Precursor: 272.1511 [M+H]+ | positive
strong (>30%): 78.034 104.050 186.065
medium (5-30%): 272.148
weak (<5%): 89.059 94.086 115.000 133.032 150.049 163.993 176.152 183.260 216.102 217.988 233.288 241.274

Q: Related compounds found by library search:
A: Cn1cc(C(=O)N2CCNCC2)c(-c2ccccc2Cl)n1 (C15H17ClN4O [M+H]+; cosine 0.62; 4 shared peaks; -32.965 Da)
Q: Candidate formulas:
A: C6H19ClFN9 (+0.8 ppm), C14H17N5O (+1.9 ppm), C8H19F2N5O3 (-6.5 ppm), C13H21NO5 (+6.8 ppm), C10H23ClFN3O2 (-9.1 ppm); 14 CHNOPSFCl formulas within 10 ppm
Q: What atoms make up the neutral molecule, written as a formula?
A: C14H17N5O
Q: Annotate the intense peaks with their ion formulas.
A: 186.065 C10H8N3O+, 104.050 C7H6N+, 78.034 C5H4N+
Q: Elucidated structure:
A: Cc1cc(C(=O)N2CCC(N)C2)ccc1-n1cncn1
Q: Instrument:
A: Bruker timsTOF Pro 2
Q: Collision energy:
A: 20/40/60 eV combined
Q: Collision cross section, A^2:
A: 188.8
